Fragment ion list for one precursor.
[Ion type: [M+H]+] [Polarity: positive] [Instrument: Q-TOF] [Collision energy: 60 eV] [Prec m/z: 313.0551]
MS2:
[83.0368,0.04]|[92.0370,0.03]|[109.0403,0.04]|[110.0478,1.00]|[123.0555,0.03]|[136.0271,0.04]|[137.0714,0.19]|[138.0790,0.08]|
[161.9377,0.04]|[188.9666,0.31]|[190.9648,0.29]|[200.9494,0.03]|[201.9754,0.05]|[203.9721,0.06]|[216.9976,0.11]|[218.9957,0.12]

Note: [M+H]+ assumed; M = 313.0551 - 1.0073 = 312.0478 Da.
Elemental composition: C13H17BrN2O2, +1.5 ppm, RDBE 6.
MS2 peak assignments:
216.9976 C7H10BrN2O+, loss of C6H8O
201.9754 C6H7BrN2O+, loss of C7H11O
188.9666 C5H6BrN2O+, loss of C8H12O
138.0790 C7H10N2O+, loss of C6H8BrO
137.0714 C7H9N2O+, loss of C6H9BrO
Portions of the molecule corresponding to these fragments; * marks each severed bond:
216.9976 *Nc1cn(CC)cc(Br)c1=O
201.9754 *Cn1cc(Br)c(=O)c(N*)c1
188.9666 *Nc1cn(*)cc(Br)c1=O
138.0790 *Nc1cn(CC)cc(*)c1=O
Our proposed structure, CCn1cc(Br)c(=O)c(NC(=O)C(C)C2CC2)c1, matches the formula C13H17BrN2O2.
